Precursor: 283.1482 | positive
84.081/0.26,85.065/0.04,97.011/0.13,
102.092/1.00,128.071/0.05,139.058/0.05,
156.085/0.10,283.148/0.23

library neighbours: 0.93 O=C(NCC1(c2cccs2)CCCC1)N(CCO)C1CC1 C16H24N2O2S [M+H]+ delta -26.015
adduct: [M+H]+
formula: C14H22N2O2S
fragments: 102.092 C5H12NO+; 97.011 C5H5S+; 84.081 C5H10N+
smiles: CC(CNC(=O)N1CCCC1CO)Cc1cccs1
instrument: Bruker timsTOF Pro 2
collision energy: 20/40/60 eV combined
